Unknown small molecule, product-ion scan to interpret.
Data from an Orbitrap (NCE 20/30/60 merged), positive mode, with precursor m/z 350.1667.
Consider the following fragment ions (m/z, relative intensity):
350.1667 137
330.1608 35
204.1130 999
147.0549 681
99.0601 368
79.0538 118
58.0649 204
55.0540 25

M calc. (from [M+H]+): 350.1667 - 1.0073 = 349.1594 Da
Taking C18H21F2N3O2 from the 27 candidates at 5 ppm (-2.2 ppm error, RDBE 9).
What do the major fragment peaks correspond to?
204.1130 C11H14N3O+, loss of C7H8F2O
147.0549 C8H7N2O+, loss of C10H15F2NO
99.0601 C6H8F+, loss of C12H14FN3O2
79.0538 C6H7+, loss of C12H15F2N3O2
58.0649 C3H8N+, loss of C15H14F2N2O2
Suggested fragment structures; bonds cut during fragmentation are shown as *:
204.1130 *N(CC)Cc1nc2ccccc2c(=O)[nH]1
147.0549 *c1nc2ccccc2c(=O)[nH]1
58.0649 *CN(*)CC
Match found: C18H21F2N3O2 / CCN(Cc1nc2ccccc2c(=O)[nH]1)C(=O)C1CCC(F)(F)CC1
